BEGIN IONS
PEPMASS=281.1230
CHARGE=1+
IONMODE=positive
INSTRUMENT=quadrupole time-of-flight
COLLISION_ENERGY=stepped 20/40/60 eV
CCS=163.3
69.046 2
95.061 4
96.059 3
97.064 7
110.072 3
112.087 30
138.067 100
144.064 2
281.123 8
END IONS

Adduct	[M+H]+
Precursor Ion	C10H16F3N4O2+
Formula	C10H15F3N4O2
Rdbe	4
Groups	alcohol; urea; pyrazole; trifluoromethyl
Smiles	Cc1cc(NC(=O)NCCC(O)C(F)(F)F)n(C)n1
